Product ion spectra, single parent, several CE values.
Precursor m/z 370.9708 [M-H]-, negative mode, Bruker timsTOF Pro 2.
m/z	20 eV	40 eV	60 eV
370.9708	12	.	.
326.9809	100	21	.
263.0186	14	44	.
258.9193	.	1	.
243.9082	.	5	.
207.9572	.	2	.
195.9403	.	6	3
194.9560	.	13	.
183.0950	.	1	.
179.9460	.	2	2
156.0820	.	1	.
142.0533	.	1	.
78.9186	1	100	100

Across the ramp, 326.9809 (C12H12BrN2O2S-) is the base peak at the low end and 78.9186 (Br-) at the high end.
Q: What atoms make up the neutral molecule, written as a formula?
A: C13H13BrN2O4S
Q: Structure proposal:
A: N#Cc1ccc(S(=O)(=O)N2CCCC(C(=O)O)C2)cc1Br
